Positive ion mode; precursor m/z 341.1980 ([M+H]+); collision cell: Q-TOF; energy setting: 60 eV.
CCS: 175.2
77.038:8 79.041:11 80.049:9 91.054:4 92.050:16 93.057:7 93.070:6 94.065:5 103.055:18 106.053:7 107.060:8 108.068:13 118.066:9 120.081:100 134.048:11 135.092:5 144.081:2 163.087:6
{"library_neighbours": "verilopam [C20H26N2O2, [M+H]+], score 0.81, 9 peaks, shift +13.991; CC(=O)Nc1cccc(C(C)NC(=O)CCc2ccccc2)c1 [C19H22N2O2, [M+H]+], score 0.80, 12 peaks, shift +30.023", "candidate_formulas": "C19H24N4O2 (+2.3 ppm), C9H25FN10OS (-3.0 ppm), C11H28N6O4S (+4.3 ppm), C18H28O6 (+6.3 ppm); 37 CHNOPSFCl formulas within 10 ppm", "formula": "C19H24N4O2", "fragments": "120.081 C8H10N+; 108.068 C6H8N2+; 103.055 C8H7+; 92.050 C6H6N+; 79.041 C5H5N+", "groups": "amide; urea; benzene ring; pyridine", "smiles": "CCC(NC(=O)NC(C)c1cccc(NC(C)=O)c1)c1ccncc1"}
